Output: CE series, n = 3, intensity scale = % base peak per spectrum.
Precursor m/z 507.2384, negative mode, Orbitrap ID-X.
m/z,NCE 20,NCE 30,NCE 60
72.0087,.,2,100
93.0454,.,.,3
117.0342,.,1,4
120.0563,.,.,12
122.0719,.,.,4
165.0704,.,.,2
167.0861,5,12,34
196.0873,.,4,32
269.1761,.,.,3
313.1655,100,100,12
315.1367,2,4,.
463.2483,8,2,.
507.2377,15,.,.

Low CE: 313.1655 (C17H21N4O2-) most intense. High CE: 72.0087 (C2H2NO2-) most intense.
1. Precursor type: [M-H]-
2. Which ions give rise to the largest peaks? 313.1655 C17H21N4O2-, 196.0873 C12H10N3-, 167.0861 C13H11-, 120.0563 C6H6N3-, 72.0087 C2H2NO2-
3. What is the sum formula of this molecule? C31H32N4O3
4. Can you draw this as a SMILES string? O=C(C(c1ccccc1)c1ccccc1)N1Cc2ncn(Cc3ccc(N(C)C)c(C)c3)c2CC1C(=O)O
